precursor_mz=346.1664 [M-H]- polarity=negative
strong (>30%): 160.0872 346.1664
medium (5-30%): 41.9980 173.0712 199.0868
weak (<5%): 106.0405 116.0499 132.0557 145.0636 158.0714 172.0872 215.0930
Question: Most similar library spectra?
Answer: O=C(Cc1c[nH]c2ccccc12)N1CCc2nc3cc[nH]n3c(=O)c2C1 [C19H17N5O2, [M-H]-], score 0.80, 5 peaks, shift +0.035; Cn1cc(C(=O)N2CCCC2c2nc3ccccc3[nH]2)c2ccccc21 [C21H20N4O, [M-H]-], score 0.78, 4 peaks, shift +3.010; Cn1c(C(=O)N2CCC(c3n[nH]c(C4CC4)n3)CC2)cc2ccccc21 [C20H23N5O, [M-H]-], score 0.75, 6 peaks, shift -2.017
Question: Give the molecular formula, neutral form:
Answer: C20H21N5O
Question: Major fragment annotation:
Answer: 215.0930 C11H11N4O-; 199.0868 C12H11N2O-; 173.0712 C10H9N2O-; 160.0872 C9H10N3-; 158.0714 C9H8N3-; 116.0499 C8H6N-; 41.9980 CNO-
Question: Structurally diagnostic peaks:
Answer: 41.9980 = cyanate
Question: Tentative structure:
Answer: Cc1cc2ncc(CCCNC(=O)Cn3ccc4ccccc43)cn2n1
Question: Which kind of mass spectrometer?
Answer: Orbitrap ID-X
Question: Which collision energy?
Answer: stepped or merged NCE 20/30/60
